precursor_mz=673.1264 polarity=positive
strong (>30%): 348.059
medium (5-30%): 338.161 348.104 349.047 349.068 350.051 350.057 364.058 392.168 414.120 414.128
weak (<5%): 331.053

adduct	[2M+Na]+
formula	C14H13F2N3O2S
instrument	Bruker timsTOF Pro 2
collision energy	40 eV
ccs	249.4
